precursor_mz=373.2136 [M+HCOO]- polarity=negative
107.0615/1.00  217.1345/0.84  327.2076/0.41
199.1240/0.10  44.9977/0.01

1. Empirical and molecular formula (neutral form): C20H28N2O2
2. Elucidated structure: O=C(Nc1ccccc1NC(=O)C1CCCCC1)C1CCCCC1
3. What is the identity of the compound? N-{2-[(cyclohexylcarbonyl)amino]phenyl}cyclohexanecarboxamide
4. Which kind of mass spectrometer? Orbitrap ID-X, MSn scans merged into one pseudo-MS2
5. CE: merged NCE 15/20/40/60
